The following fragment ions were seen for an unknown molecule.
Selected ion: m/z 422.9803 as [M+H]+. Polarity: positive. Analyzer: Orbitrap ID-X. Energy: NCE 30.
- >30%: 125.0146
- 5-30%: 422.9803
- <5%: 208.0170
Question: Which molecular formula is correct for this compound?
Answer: C16H11ClN4O2S3
Question: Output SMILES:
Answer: O=S1(=O)N=C(Nc2nnc(SCc3ccccc3Cl)s2)c2ccccc21
Question: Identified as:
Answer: N-{5-[(2-chlorobenzyl)sulfanyl]-1,3,4-thiadiazol-2-yl}-1,2-benzothiazol-3-amine 1,1-dioxide
